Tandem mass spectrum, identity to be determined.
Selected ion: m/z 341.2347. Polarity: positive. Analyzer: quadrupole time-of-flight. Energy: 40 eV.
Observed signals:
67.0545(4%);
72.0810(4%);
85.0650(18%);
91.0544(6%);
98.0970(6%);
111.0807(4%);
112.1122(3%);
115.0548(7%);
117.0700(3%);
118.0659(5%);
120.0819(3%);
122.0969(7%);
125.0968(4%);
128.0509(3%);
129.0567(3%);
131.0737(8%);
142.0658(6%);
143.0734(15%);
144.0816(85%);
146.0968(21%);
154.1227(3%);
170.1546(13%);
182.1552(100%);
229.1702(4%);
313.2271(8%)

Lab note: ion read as [M+H]+, so M = 341.2347 - 1.0073 = 340.2274 Da.
Mass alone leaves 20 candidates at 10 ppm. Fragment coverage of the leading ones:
C17H29FN4O2 -0.1 ppm, 70%
C20H28N4O +3.3 ppm, 100%
C13H25FN10 +7.8 ppm, 96%
Evidence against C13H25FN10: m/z 125.0968 is matched only by C8H13O+ from C20H28N4O.
C20H28N4O accounts for the largest share of fragment intensity and is selected (+3.3 ppm, RDBE 9).
Major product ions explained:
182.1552 C11H20NO+, loss of C9H9N3
170.1546 C10H20NO+, loss of C10H9N3
122.0969 C8H12N+, loss of C12H17N3O
98.0970 C6H12N+, loss of C14H17N3O
85.0650 C5H9O+, loss of C15H20N4
Structure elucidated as Cc1ccccc1-n1cc(CN2CCCC(C3CCCCO3)C2)nn1; its formula is C20H28N4O.
